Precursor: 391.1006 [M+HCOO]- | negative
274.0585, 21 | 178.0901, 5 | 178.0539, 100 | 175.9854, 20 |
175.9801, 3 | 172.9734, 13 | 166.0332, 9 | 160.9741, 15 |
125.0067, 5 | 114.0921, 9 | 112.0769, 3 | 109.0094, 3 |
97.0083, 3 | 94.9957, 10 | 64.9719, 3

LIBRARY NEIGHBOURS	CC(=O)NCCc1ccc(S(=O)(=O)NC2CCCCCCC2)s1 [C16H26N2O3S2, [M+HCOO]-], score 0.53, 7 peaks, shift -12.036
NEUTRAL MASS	346.1021
CANDIDATE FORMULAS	C10H19FN2O10 (+0.1 ppm), C14H22N2O4S2 (+0.9 ppm), C13H20FN4O2PS (-1.3 ppm), C15H23O5PS (+5.8 ppm); 93 CHNOPSFCl formulas within 10 ppm
FORMULA	C14H22N2O4S2
FRAGMENTS	274.0585 C11H16NO3S2-; 178.0539 C6H12NO3S-; 175.9854 C5H6NO2S2-; 172.9734 C6H5O2S2-; 166.0332 C8H8NOS-; 160.9741 C5H5O2S2-; 114.0921 C6H12NO-; 94.9957 C5H3S-
SMILES	CC(=O)NCCc1ccc(S(=O)(=O)N2CC(C)C(CO)C2)s1
INSTRUMENT	Bruker timsTOF Pro 2
COLLISION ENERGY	40 eV
CCS	179.8
